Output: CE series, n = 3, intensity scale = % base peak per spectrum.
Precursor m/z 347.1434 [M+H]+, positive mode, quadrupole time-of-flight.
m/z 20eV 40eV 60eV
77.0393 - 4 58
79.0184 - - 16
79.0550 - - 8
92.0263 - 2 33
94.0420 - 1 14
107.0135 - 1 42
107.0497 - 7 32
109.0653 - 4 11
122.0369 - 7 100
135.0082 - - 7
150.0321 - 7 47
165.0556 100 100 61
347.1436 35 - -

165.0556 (C9H9O3+) is most intense at low collision energy but is overtaken by 122.0369 (C7H6O2+) at high collision energy.
{"formula": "C18H22N2O3S", "name": "1-(2,5-dimethoxybenzoyl)-4-(4-methyl-1,3-thiazol-2-yl)piperidine", "smiles": "COc1ccc(OC)c(C(=O)N2CCC(c3nc(C)cs3)CC2)c1"}
